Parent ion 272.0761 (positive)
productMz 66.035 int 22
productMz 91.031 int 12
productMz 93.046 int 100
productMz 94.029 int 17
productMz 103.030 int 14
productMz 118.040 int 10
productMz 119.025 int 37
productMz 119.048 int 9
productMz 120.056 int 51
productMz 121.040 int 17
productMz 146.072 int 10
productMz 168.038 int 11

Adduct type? [M+H]+. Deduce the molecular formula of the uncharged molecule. C10H8F3N5O. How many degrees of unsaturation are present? 8. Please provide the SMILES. O=C(c1ccn2nnnc2c1)N1CCC1C(F)(F)F. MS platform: Bruker timsTOF Pro 2. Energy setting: 40 eV. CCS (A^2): 155.4.
